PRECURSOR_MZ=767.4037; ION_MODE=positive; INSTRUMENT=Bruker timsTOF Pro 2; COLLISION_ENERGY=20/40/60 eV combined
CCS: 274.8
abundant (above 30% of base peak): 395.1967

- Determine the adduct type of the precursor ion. [2M+Na]+
- Molecular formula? C19H25FN6O
- Annotated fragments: 395.1967 C19H25FN6NaO+
